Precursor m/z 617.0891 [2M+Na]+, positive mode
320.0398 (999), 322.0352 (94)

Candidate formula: C13H15NO3S2
Sum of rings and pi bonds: 7
Instrument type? Bruker timsTOF Pro 2
Which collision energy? 40 eV
Collision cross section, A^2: 216.1
